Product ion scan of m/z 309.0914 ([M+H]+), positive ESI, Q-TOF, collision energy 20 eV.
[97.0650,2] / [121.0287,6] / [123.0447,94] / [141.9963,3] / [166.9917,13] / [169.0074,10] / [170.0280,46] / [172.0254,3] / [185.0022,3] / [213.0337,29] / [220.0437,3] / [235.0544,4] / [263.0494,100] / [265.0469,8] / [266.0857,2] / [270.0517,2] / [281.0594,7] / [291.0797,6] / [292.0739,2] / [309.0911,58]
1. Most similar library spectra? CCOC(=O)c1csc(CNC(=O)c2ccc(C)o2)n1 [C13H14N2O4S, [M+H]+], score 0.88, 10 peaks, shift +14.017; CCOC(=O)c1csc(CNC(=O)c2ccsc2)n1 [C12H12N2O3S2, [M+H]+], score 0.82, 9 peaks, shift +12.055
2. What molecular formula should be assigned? C14H16N2O4S
3. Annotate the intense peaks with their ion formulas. 263.0494 C12H11N2O3S+, 170.0280 C7H8NO2S+, 123.0447 C7H7O2+
4. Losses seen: C2H6O (ethanol) to 263.0494
5. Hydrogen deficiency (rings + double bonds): 8
6. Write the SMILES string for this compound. CCOC(=O)c1csc(CNC(=O)c2ccc(CC)o2)n1
7. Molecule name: ethyl 2-{[(5-ethylfuran-2-yl)formamido]methyl}-1,3-thiazole-4-carboxylate
